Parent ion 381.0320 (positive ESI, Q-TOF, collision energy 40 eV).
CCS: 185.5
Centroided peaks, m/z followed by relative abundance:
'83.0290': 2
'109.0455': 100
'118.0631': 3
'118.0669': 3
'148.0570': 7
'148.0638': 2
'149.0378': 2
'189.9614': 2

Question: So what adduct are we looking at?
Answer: [M+H]+
Question: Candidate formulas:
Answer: C16H11Cl2FN4O2 (+1.1 ppm), C14H16Cl2FN2O3P (-3.3 ppm), C14H19Cl2N2O2PS (-9.1 ppm), C9H15F6O5PS (-9.1 ppm); 207 CHNOPSFCl formulas within 10 ppm
Question: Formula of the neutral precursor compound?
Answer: C16H11Cl2FN4O2
Question: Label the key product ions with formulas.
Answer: 109.0455 C7H6F+
Question: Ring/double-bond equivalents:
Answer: 12
Question: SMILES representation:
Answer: O=C(Nc1cc(Cl)c(O)c(Cl)c1)c1cn(Cc2cccc(F)c2)nn1
